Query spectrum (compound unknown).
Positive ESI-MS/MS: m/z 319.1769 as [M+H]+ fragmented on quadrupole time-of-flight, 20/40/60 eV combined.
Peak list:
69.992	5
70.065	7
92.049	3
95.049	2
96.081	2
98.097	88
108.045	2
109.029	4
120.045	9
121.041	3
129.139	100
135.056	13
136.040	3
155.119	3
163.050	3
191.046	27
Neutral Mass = 318.1692
Precursor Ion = C16H23N4O3+
Fragments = 191.046 C9H7N2O3+; 129.139 C7H17N2+; 98.097 C6H12N+
Formula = C16H22N4O3
Rdbe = 8
Groups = tertiary amine; urea; piperidine; furan
Name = 1-methyl-3-[5-(2-methylfuran-3-yl)-1,2-oxazol-3-yl]-1-(1-methylpiperidin-4-yl)urea
Smiles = Cc1occc1-c1cc(NC(=O)N(C)C2CCN(C)CC2)no1
